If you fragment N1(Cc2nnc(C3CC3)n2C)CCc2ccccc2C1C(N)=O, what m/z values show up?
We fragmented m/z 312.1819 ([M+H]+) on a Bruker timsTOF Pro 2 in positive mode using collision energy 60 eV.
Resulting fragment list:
mass/charge	Height
68.049	0.04
82.065	0.05
105.070	0.11
115.054	0.05
117.057	0.10
117.070	0.03
132.081	1.00
136.087	0.07
CCS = 174.7
